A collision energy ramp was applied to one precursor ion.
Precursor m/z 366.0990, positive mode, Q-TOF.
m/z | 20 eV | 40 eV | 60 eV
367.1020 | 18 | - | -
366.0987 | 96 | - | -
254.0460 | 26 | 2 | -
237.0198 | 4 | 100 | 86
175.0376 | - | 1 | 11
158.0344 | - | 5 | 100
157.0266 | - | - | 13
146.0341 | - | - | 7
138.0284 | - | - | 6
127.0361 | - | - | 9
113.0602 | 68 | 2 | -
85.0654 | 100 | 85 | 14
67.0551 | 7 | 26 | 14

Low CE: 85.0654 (C5H9O+) most intense. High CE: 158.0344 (C8H5F3+) most intense.
ADDUCT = [M+H]+
FORMULA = C15H18F3NO4S
SMILES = CS(=O)(=O)c1cc(CNC(=O)C2CCOCC2)cc(C(F)(F)F)c1
